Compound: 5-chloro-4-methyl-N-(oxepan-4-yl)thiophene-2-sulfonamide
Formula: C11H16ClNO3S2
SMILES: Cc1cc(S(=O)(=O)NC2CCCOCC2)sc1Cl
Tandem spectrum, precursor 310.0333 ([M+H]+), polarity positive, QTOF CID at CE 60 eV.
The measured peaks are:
peakList = [(69.0716,4),(77.0392,46),(79.0551,100),(81.0718,48),(84.0044,2),(87.0008,46),(118.9738,42),(130.9707,4)]
